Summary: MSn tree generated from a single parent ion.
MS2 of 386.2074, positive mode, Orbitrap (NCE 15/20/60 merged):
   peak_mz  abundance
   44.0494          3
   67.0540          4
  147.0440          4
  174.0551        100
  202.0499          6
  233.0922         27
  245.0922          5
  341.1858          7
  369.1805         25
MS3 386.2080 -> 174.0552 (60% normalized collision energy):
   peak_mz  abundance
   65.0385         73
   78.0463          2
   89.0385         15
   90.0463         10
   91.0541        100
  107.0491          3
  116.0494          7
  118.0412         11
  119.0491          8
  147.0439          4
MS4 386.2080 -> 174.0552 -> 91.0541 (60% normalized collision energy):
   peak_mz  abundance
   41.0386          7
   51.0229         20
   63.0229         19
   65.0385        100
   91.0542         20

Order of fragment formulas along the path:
C21H28N3O4+ -(C11H20N2O2)-> C10H8NO2+ -(C3HNO2)-> C7H7+
ADDUCT: [M+H]+
FORMULA: C21H27N3O4
SMILES: Cc1ccc2c(c1)C(=O)N(CC(=O)N(CCC1CCCCC1)CC(N)=O)C2=O
